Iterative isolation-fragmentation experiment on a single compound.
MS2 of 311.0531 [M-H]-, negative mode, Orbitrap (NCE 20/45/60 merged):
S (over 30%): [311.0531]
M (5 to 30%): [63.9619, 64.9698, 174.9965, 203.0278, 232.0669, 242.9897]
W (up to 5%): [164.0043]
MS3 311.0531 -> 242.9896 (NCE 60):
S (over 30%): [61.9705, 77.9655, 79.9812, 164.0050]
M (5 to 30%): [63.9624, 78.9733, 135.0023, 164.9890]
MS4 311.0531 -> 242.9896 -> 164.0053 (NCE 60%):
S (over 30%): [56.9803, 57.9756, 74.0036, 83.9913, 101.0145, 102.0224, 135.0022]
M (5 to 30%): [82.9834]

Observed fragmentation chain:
C13H15N2O3S2- -(C5H8)-> C8H7N2O3S2-
1. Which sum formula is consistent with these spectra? C13H16N2O3S2
2. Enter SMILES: Cn1c(=O)sc2cc(S(=O)(=O)NC3CCCC3)ccc21
